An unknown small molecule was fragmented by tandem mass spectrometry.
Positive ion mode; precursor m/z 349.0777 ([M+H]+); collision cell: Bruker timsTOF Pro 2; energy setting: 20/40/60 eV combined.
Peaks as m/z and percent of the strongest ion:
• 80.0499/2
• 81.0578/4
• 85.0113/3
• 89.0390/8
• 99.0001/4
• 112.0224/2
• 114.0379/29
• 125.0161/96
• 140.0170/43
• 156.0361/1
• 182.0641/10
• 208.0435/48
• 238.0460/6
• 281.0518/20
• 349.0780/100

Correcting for [M+H]+, the parent compound comes out at 349.0777 - 1.0073 = 348.0704 Da.
Of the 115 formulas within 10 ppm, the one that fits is C17H17ClN2O2S (+1.4 ppm, RDBE 10).
Peak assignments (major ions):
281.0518 C13H14ClN2OS+, loss of C4H4O
208.0435 C10H10NO2S+, loss of C7H8ClN
182.0641 C9H12NOS+, loss of C8H6ClNO
140.0170 C6H6NOS+, loss of C11H12ClNO
125.0161 C5H5N2S+, loss of C12H13ClO2
114.0379 C5H8NS+, loss of C12H10ClNO2
89.0390 C7H5+, loss of C10H13ClN2O2S
Substructures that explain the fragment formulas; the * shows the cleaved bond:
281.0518 *Nc1cc(C)c(C(=O)NCc2ccccc2Cl)s1
208.0435 *C(=O)c1sc(NC(=O)C2CC2)cc1C
182.0641 *c1sc(NC(=O)C2CC2)cc1C
114.0379 *Nc1cc(C)c(*)s1
Record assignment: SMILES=C(=O)(Nc1cc(C)c(C(=O)NCc2ccccc2Cl)s1)C1CC1; formula=C17H17ClN2O2S
